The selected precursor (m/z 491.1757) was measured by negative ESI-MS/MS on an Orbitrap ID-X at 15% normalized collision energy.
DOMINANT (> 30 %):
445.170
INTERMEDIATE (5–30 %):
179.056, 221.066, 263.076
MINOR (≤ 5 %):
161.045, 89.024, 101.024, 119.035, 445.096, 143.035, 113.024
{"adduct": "[M+HCOO]-", "candidate_formulas": "C14H31N4O10P (-0.6 ppm), C13H26F3N8O4P (+1.8 ppm), C20H30O11 (-2.9 ppm); 101 CHNOPSFCl formulas within 5 ppm", "formula": "C20H30O11", "fragments": "445.170 C20H29O11-; 263.076 C10H15O8-; 221.066 C8H13O7-; 179.056 C6H11O6-; 161.045 C6H9O5-", "name": "Phenethyl sophoroside", "smiles": "OCC1OC(OC2C(OCCc3ccccc3)OC(CO)C(O)C2O)C(O)C(O)C1O"}
